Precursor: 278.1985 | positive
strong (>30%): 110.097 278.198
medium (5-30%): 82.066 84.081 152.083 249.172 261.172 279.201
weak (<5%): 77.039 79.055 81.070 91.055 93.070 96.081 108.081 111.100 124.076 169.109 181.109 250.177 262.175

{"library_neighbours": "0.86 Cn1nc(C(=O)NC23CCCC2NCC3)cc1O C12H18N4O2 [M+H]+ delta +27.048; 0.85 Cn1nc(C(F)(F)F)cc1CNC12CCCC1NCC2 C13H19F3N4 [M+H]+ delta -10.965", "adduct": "[M+H]+", "candidate_formulas": "C12H28N3O2P (-2.5 ppm), C14H23N5O (+3.5 ppm), C14H31NS2 (+5.2 ppm), C13H27NO5 (+8.3 ppm), C11H27N5OS (-8.7 ppm); 7 CHNOPSFCl formulas within 10 ppm", "formula": "C14H23N5O", "precursor_ion": "C14H24N5O+", "fragments": "249.172 C13H21N4O+; 152.083 C7H10N3O+; 110.097 C7H12N+; 84.081 C5H10N+; 82.066 C5H8N+", "smiles": "CCc1c(C(=O)NC2CCNC23CCC3)nnn1CC", "instrument": "Bruker timsTOF Pro 2", "collision_energy": "20/40/60 eV combined", "ccs": "168.5"}
